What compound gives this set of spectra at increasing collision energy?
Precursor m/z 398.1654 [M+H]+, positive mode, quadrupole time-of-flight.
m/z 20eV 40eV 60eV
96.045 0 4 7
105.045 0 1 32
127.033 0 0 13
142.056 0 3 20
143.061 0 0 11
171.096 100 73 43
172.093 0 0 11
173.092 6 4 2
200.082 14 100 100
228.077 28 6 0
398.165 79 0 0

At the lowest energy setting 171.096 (C8H15N2S+) is the base peak; at the highest, 200.082 (C11H10N3O+) is.
Formula: C20H23N5O2S
Smiles: CCCc1nc(NC(=O)Cc2c(C)nc(-c3cccnc3)[nH]c2=O)sc1CC
